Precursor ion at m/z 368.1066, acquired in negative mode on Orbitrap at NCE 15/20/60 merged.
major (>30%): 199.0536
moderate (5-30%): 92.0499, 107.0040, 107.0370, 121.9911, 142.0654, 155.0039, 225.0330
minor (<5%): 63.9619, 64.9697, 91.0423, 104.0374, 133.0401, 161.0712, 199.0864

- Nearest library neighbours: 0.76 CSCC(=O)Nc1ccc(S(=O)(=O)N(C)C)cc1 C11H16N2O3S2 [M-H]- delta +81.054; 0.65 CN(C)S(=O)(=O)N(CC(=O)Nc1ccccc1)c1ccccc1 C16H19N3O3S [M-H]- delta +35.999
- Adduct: [M-H]-
- Monoisotopic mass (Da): 369.1147
- Formula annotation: C19H19N3O3S
- Report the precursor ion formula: C19H18N3O3S-
- What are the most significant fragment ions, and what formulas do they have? 225.0330 C9H9N2O3S-; 199.0536 C8H11N2O2S-; 155.0039 C6H5NO2S-; 107.0040 C2H5NO2S-; 92.0499 C6H6N-
- Inferred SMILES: CCNS(=O)(=O)c1ccc(NC(=O)Nc2cccc3ccccc23)cc1
